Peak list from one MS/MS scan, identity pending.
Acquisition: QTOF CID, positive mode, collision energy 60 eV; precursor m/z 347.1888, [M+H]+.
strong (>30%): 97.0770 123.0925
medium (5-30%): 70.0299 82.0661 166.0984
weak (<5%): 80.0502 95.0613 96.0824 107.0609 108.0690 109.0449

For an [M+H]+ ion, the uncharged species has mass 347.1888 - 1.0073 = 346.1815 Da.
Elemental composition C18H23FN4O2 (+2.9 ppm, RDBE 9), picked from 42 formulas within 10 ppm.
Breaking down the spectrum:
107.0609 C6H7N2+, loss of C12H17FN2O2
97.0770 C5H9N2+, loss of C13H15FN2O2
70.0299 C3H4NO+, loss of C15H20FN3O
For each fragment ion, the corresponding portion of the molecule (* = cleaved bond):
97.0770 *c1cn(C)nc1C
70.0299 *C(=O)NC(*)C
The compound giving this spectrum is N-[1-(1,3-dimethyl-1H-pyrazol-4-yl)ethyl]-2-(2-fluorophenyl)morpholine-4-carboxamide, C18H23FN4O2, SMILES N1(C(=O)NC(C)c2cn(C)nc2C)CCOC(c2ccccc2F)C1.
